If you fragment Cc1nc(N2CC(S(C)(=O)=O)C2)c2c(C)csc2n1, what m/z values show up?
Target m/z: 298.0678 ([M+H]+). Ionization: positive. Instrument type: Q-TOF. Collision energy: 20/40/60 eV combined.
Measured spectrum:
mzs = [298.068, 204.059, 218.075, 192.061, 203.059, 190.044, 163.033, 150.038, 189.041, 164.040, 234.070]
intensities = [100, 45, 21, 13, 9, 9, 9, 6, 6, 5, 4]
label = ["C12H16N3O2S2+", "C10H10N3S+", "C11H12N3S+", "", "", "C9H8N3S+", "C8H7N2S+", "", "", "C8H8N2S+", ""]
Ion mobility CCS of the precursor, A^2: 165.2
